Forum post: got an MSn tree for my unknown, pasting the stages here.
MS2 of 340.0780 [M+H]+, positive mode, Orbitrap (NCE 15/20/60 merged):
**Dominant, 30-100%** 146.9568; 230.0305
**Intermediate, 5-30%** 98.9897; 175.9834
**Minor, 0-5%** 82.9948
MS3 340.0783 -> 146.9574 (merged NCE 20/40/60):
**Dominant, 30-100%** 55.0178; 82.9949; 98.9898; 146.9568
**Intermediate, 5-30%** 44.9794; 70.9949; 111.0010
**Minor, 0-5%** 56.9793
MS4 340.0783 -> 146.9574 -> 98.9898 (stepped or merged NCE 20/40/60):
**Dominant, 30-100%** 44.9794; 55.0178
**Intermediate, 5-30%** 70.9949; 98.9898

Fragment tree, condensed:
C14H18N3O3S2+ -(C10H15N3O)-> C4H3O2S2+ -(OS)-> C4H3OS+
1. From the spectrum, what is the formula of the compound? C14H17N3O3S2
2. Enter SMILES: Cc1ccc(OC2CCCN(S(=O)(=O)c3cccs3)C2)nn1
